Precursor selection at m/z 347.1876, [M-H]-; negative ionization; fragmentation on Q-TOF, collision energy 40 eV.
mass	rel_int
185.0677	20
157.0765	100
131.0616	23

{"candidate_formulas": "C21H24N4O (-0.4 ppm), C11H22F2N10O (+0.8 ppm), C18H33FOS2 (-2.3 ppm); 32 CHNOPSFCl formulas within 10 ppm", "formula": "C21H24N4O", "fragments": "157.0765 C10H9N2-, 131.0616 C8H7N2-", "groups": "amide; primary amine; benzene ring; pyrrolidine; imidazole", "smiles": "Cc1cccc2[nH]c(CCC(=O)N3CC(N)C(c4ccccc4)C3)nc12"}
